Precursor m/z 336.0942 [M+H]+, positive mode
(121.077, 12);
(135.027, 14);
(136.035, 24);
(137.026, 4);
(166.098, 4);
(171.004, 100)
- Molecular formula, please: C16H18ClN3OS
- What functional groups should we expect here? amide; thiophene; pyrazole; aryl chloride
- Structure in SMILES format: c12sc(Cl)cc1C(NC(=O)C1CCc3[nH]ncc3C1)CCC2
- Instrument: Bruker timsTOF Pro 2
- Collision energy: 40 eV
- Collision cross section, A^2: 175.7
